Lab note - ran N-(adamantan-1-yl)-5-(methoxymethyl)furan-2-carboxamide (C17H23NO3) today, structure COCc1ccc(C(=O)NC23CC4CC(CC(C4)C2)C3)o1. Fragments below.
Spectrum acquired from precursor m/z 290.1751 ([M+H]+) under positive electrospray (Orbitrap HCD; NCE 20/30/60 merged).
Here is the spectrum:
# big peaks
135.117; 290.175
# mid-size peaks
79.054; 83.049; 93.070; 107.086; 184.133
# small peaks
53.038; 55.054; 67.054; 81.070; 107.049
